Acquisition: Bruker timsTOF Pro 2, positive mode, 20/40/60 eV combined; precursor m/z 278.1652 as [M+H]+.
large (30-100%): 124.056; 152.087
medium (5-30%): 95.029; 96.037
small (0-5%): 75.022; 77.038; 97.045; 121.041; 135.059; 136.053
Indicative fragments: 77.038 = phenyl
So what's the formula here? C15H20FN3O
What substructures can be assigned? aniline nitrogen; benzene ring; aryl fluoride
Give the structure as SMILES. c1c(F)cccc1N(CC)Cc1nc(C(C)(C)C)no1
